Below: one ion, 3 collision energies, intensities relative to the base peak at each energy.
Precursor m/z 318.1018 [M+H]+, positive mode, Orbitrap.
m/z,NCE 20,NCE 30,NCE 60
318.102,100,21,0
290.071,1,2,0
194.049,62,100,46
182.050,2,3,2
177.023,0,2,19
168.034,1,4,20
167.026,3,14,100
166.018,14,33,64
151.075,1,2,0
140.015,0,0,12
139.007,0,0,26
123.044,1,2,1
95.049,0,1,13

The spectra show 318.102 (C14H16N5O2S+) as the strongest signal at low energy, with 167.026 (C5H5N5S+) taking its place at high energy.
fragments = 194.049 C7H8N5S+, 177.023 C7H5N4S+, 168.034 C5H6N5S+, 167.026 C5H5N5S+, 166.018 C5H4N5S+, 95.049 C6H7O+
formula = C14H15N5O2S
smiles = COc1ccccc1OCCSc1nc2ncnc(N)c2[nH]1
